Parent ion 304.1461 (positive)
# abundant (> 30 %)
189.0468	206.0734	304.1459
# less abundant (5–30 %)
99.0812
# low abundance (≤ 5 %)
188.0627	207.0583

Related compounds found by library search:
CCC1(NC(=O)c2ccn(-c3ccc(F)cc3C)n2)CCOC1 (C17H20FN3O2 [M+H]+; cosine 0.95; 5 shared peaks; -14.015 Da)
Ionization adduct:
[M+H]+
So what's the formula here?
C16H18FN3O2
What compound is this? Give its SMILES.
CC1(NC(=O)c2ccn(-c3ccc(F)cc3)n2)CCCOC1
Proposed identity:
1-(4-fluorophenyl)-N-(3-methyloxan-3-yl)-1H-pyrazole-3-carboxamide
Instrument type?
Bruker timsTOF Pro 2
Collision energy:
20 eV
CCS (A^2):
171.6
